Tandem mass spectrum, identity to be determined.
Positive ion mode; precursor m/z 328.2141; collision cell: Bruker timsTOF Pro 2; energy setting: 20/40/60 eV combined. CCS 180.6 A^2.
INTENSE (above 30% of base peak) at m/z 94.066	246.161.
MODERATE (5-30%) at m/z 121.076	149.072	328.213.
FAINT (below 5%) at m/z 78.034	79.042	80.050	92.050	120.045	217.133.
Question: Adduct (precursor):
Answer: [M+H]+
Question: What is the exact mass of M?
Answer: 327.2059
Question: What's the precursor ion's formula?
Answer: C18H26N5O+
Question: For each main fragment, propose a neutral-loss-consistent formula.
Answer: 246.161 C14H20N3O+, 149.072 C8H9N2O+, 121.076 C7H9N2+, 94.066 C6H8N+
Question: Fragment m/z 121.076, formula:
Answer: C7H9N2+
Question: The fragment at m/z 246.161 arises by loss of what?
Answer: C4H6N2
Question: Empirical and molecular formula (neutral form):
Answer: C18H25N5O
Question: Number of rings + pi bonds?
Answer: 9
Question: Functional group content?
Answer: amide; aniline nitrogen; pyridine; piperidine; pyrazole
Question: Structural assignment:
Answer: n1cc(C)cn1CC1CCCCN1C(=O)c1ccnc(N(C)C)c1
Question: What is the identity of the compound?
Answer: N,N-dimethyl-4-{2-[(4-methyl-1H-pyrazol-1-yl)methyl]piperidine-1-carbonyl}pyridin-2-amine
